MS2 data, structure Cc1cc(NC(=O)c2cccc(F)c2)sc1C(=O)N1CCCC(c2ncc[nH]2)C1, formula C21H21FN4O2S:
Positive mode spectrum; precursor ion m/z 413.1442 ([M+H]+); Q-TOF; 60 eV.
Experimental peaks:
strong (>30%): 123.025
medium (5-30%): 95.030 123.093 152.119
weak (<5%): 95.061 178.099
